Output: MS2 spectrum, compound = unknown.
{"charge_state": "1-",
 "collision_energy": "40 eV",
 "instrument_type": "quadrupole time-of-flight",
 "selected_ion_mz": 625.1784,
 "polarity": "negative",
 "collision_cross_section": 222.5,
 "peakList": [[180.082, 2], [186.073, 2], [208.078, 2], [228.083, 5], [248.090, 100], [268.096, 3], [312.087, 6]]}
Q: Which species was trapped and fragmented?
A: [2M-H]-
Q: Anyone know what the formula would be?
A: C15H14F3NO3
Q: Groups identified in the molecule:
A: carboxylic acid; amide; benzene ring; pyrrolidine; trifluoromethyl
Q: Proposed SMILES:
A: FC(F)(F)C1(C(=O)O)CCN(C(=O)C2Cc3ccccc32)C1
